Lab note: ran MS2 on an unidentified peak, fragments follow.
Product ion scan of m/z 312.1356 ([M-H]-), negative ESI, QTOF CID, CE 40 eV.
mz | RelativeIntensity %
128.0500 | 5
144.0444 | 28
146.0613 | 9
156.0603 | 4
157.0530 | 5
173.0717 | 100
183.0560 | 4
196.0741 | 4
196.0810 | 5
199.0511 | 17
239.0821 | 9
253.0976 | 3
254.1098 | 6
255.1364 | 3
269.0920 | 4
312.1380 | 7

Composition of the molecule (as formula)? C17H19N3O3. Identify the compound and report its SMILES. c1ccc2[nH]c(=O)cc(CNC(=O)C34CNCC3COC4)c2c1.
